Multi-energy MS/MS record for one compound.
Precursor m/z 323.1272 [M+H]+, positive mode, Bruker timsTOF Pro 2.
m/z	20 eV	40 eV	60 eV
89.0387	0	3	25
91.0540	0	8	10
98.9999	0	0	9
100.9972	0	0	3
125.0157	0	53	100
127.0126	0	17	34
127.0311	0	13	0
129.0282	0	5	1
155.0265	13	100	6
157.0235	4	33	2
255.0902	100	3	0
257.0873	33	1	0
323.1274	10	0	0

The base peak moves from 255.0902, C12H16ClN2O2+, at the lowest energy to 125.0157, C7H6Cl+, at the highest.
Question: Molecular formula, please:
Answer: C15H19ClN4O2
Question: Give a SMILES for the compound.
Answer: COc1ccc(Cl)cc1CNC(=O)NC(C)Cn1ccnc1
Question: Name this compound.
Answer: 1-[(5-chloro-2-methoxyphenyl)methyl]-3-[1-(1H-imidazol-1-yl)propan-2-yl]urea
